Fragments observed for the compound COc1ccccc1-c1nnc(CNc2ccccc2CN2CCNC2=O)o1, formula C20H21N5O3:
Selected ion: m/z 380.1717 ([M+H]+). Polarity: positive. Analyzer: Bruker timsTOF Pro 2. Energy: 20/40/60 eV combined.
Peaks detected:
strong, 30-100%: m/z 294.1241 118.0655 91.0547
medium, 5-30%: m/z 204.1135 135.0443 177.0662 120.0812 99.0558 282.1240 117.0578 106.0656 189.0661
CCS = 191.5
